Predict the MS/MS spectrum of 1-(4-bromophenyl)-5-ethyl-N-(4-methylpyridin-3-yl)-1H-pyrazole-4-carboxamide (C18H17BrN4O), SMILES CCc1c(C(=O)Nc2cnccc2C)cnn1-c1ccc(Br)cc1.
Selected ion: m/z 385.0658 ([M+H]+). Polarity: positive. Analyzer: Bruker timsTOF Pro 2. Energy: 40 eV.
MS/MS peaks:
Mass,intensity,Annotation
109.0765,9,C6H9N2+
110.0605,5,
135.0559,22,C7H7N2O+
169.0769,2,C11H9N2+
197.0711,4,C12H9N2O+
198.0786,2,C12H10N2O+
276.9973,100,C12H10BrN2O+
385.0660,18,C18H18BrN4O+
